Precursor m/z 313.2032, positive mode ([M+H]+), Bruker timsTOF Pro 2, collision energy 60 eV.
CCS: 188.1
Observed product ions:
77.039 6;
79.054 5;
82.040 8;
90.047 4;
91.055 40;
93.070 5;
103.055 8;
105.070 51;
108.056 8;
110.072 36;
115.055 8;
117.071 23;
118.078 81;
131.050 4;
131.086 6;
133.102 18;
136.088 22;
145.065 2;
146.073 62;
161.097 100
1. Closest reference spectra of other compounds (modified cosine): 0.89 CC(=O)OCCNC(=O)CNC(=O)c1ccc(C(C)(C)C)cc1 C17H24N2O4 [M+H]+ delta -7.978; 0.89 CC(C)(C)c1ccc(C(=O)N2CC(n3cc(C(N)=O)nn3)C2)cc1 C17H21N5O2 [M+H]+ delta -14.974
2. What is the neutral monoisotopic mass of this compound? 312.1950
3. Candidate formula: C18H24N4O
4. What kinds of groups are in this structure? amide, benzene ring
5. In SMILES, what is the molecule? CC(NC(=O)c1ccc(C(C)(C)C)cc1)c1nnc2n1CCC2
